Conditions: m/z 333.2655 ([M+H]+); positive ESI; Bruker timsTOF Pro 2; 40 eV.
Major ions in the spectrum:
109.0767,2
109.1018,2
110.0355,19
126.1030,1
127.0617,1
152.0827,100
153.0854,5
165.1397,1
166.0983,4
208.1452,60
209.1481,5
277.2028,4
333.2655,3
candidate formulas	C19H32N4O (+1.8 ppm), C17H37N2O2P (-3.1 ppm), C18H37ClN2O (-3.7 ppm), C19H37FOS (+10.0 ppm); 9 CHNOPSFCl formulas within 10 ppm
formula	C19H32N4O
precursor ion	C19H33N4O+
fragments	277.2028 C15H25N4O+, 208.1452 C11H18N3O+, 166.0983 C8H12N3O+, 152.0827 C7H10N3O+
smiles	CC(C)Cn1ncc(NC(=O)NCC2CCCC23CC3)c1C(C)C
